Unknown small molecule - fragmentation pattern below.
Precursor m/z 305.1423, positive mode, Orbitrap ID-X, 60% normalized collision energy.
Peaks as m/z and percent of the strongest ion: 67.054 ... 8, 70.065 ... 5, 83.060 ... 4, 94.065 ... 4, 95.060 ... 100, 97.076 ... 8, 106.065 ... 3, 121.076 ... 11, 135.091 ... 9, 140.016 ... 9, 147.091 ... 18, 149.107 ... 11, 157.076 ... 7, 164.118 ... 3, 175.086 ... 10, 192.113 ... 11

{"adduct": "[M+H]+", "formula": "C15H20N4OS", "smiles": "Cc1cscc1NC(=O)N1CCCC(c2ccn(C)n2)C1"}
